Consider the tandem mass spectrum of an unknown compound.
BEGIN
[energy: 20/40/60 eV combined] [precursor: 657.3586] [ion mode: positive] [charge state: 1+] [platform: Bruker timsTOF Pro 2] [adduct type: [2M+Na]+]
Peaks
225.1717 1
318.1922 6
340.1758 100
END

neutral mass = 317.1852
precursor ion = C32H46N10NaO4+
formula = C16H23N5O2
rdbe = 8
groups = amide
smiles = Cn1nc(CC2CCCCC2NC(=O)c2cc[nH]c2)n(C)c1=O
